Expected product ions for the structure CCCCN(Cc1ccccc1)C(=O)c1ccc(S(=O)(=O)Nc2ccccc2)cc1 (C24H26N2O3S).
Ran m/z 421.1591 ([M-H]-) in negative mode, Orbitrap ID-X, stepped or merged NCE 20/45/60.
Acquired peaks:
41.998 (38, CNO-), 91.043 (47, C6H5N-), 92.050 (120, C6H6N-), 122.025 (21), 166.066 (45), 167.074 (78), 168.082 (49, C12H10N-), 170.061 (33), 183.069 (34), 195.069 (34), 223.087 (255), 231.035 (48, C12H9NO2S-), 237.103 (134), 265.134 (22), 266.142 (29), 287.049 (53, C14H11N2O3S-), 357.196 (123), 421.157 (999, C24H25N2O3S-)
